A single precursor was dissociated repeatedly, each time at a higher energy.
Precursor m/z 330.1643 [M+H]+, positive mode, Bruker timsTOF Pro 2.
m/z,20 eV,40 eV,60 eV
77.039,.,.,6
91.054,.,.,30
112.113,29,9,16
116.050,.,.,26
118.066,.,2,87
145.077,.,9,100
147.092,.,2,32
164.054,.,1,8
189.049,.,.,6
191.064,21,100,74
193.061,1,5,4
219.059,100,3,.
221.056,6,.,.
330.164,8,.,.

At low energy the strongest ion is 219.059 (C11H11N2OS+), but at high energy 145.077 (C9H9N2+) outgrows it.
{"fragments": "219.059 C11H11N2OS+, 191.064 C10H11N2S+, 147.092 C9H11N2+, 145.077 C9H9N2+, 118.066 C8H8N+, 116.050 C8H6N+, 112.113 C7H14N+, 91.054 C7H7+", "formula": "C18H23N3OS", "smiles": "C(=O)(CSc1nc(C)c(C)c(C)c1C#N)N(CC)C1=CCCC1"}
